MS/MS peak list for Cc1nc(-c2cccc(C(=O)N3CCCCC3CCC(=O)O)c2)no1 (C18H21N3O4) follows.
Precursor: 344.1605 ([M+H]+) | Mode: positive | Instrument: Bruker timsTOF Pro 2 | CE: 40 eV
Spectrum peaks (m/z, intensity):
90.0343:2[C6H4N+] 117.0456:13[C7H5N2+] 140.1079:6[C8H14NO+] 159.0560:14[C9H7N2O+] 187.0513:100[C10H7N2O2+]
Collision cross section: 182.8
